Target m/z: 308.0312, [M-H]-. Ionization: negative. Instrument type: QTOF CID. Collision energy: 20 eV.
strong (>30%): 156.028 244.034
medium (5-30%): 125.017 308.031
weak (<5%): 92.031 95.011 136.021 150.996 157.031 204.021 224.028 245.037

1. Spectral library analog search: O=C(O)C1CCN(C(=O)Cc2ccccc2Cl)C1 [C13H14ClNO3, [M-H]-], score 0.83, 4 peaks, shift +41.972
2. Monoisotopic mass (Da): 309.0380
3. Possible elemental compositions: C14H13FNO2PS (-1.3 ppm), C12H11ClF3NO3 (+1.7 ppm), C10H10ClF6NO (+9.6 ppm); 70 CHNOPSFCl formulas within 10 ppm
4. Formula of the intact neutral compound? C12H11ClF3NO3
5. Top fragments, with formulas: 244.034 C11H9ClF2NO-, 156.028 C4H5F3NO2-, 125.017 C7H6Cl-, 92.031 C3H4F2N-
6. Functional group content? carboxylic acid; amide; benzene ring; trifluoromethyl; aryl chloride
7. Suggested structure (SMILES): O=C(O)CC(NC(=O)Cc1cccc(Cl)c1)C(F)(F)F
